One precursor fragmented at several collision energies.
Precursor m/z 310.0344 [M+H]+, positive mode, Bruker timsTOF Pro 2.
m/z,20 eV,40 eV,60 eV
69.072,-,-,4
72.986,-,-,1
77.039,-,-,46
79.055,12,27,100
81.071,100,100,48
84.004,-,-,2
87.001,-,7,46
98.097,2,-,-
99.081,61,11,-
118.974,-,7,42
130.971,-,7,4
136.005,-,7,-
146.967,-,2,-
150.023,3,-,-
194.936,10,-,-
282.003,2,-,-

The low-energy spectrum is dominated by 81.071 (C6H9+), the high-energy spectrum by 79.055 (C6H7+).
Fragments: 99.081 C6H11O+, 81.071 C6H9+, 79.055 C6H7+
Formula: C11H16ClNO3S2
Smiles: Cc1cc(S(=O)(=O)NC2CCCOCC2)sc1Cl
